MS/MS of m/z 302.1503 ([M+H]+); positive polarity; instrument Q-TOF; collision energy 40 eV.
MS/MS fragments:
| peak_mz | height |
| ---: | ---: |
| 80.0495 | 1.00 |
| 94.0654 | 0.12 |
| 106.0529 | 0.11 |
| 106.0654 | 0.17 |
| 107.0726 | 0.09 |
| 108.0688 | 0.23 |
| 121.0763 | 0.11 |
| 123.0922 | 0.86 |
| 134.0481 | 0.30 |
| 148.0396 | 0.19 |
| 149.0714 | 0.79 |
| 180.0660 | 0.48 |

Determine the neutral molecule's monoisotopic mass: 301.1426
Which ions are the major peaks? 149.0714 C8H9N2O+, 123.0922 C7H11N2+, 80.0495 C5H6N+
The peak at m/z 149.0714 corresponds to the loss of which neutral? C8H11NO2
So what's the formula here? C16H19N3O3
What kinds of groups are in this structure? ester, amide, methoxy, pyridine
Structure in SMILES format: COC(=O)c1c(C)[nH]c(C(=O)NC(C)c2ccncc2)c1C
